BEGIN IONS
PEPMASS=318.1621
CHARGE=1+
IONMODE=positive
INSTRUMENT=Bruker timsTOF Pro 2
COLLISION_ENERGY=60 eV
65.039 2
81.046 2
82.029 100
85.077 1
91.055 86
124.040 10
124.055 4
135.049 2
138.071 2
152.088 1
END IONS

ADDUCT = [M+H]+
FORMULA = C17H20FN3O2
SMILES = Cc1noc(C)c1C(=O)N1CCCN(c2ccc(F)cc2)CC1
NAME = 1-(3,5-dimethyl-1,2-oxazole-4-carbonyl)-4-(4-fluorophenyl)-1,4-diazepane
